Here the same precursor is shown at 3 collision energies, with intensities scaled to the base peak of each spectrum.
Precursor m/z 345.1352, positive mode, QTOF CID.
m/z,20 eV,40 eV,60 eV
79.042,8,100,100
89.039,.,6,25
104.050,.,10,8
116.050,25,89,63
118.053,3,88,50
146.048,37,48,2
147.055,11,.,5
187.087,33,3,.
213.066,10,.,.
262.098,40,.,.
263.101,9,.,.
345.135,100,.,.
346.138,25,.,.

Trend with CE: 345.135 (C20H17N4O2+) dominant early, 79.042 (C5H5N+) dominant late.
Ion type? [M+H]+
What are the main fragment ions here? 262.098 C16H12N3O+, 213.066 C12H9N2O2+, 146.048 C8H6N2O+, 118.053 C7H6N2+, 116.050 C8H6N+, 89.039 C7H5+, 79.042 C5H5N+
Neutral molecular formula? C20H16N4O2
Proposed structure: C=CCN(Cc1cccc(C#N)c1)C(=O)c1cc(-c2ccncc2)on1
